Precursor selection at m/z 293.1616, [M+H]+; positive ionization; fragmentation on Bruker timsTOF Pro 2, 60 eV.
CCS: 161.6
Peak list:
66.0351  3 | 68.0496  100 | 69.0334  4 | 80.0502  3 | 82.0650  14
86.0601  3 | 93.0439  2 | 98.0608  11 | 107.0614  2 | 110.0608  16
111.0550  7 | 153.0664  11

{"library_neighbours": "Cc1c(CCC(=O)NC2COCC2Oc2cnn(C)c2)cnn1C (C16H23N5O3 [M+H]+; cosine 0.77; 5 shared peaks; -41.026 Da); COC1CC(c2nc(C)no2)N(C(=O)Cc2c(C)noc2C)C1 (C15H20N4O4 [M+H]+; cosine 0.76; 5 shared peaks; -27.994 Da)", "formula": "C14H20N4O3", "rdbe": "7", "smiles": "Cc1noc(C)c1CNC(=O)N(C)Cc1c(C)noc1C"}
